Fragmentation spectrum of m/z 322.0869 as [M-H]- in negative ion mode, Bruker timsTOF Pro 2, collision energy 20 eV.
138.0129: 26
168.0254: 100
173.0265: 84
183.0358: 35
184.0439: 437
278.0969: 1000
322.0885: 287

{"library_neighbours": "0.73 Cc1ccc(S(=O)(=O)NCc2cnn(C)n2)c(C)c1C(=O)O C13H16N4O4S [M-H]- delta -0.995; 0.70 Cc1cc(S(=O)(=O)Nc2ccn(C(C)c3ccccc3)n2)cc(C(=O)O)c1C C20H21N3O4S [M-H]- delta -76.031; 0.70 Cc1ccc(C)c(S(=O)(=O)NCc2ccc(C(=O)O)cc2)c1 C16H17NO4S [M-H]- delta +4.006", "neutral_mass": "323.0940", "candidate_formulas": "C14H17N3O4S (+0.6 ppm), C10H20ClF2NO6 (-1.7 ppm), C12H22NO5PS (-4.5 ppm), C15H18FN3S2 (+4.8 ppm), C17H19ClFNS (+9.6 ppm); 65 CHNOPSFCl formulas within 10 ppm", "formula": "C14H17N3O4S", "fragments": "278.0969 C13H16N3O2S-; 184.0439 C8H10NO2S-; 183.0358 C8H9NO2S-; 173.0265 C7H9O3S-", "neutral_losses": "CO2 (carbon dioxide) to 278.0969", "groups": "carboxylic acid; sulfonamide; benzene ring; pyrazole", "smiles": "CCc1ccc(S(=O)(=O)NCc2cnn(C)c2)cc1C(=O)O"}
